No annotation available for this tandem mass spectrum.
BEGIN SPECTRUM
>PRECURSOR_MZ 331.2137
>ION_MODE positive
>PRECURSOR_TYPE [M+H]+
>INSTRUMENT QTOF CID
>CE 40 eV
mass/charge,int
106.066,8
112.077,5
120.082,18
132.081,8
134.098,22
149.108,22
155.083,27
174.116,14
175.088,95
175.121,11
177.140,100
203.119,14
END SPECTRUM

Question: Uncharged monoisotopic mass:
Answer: 330.2056
Question: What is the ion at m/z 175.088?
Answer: C10H11N2O+
Question: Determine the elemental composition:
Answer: C18H26N4O2
Question: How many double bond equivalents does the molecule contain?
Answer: 8
Question: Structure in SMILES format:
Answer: CC1(CNC(=O)N2CCCN(c3ccccc3)CC2)CCC(=O)N1
